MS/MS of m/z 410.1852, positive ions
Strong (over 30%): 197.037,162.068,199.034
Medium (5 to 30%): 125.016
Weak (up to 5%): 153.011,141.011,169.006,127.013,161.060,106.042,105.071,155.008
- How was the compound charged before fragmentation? [M+H]+
- Identify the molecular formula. C20H28ClN3O4
- Exercise: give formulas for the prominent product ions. 197.037 C10H10ClO2+; 153.011 C8H6ClO+; 141.011 C7H6ClO+; 125.016 C7H6Cl+
- Functional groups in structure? amide, urea, benzene ring, aryl chloride
- Structural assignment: O=C(CCNC(=O)NC1CCCCC1)NCCc1cc(Cl)c2c(c1)OCCO2
- Which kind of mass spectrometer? Bruker timsTOF Pro 2
- Which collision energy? 60 eV
- CCS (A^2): 194.2
